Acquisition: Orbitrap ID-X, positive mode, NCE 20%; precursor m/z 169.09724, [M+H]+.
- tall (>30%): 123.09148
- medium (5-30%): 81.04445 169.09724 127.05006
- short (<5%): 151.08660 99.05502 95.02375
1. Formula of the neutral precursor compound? C8H12N2O2
2. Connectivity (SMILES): CC(C)n1ccc(CC(=O)O)n1
